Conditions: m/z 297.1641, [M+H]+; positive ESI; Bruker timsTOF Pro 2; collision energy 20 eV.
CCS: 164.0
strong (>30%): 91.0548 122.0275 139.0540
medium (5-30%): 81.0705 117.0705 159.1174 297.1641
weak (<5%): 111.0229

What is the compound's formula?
C15H24N2O2S
Suggested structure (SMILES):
CCN(C)S(=O)(=O)NCC1(Cc2ccccc2)CCC1
Give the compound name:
{[(1-benzylcyclobutyl)methyl]sulfamoyl}(ethyl)methylamine
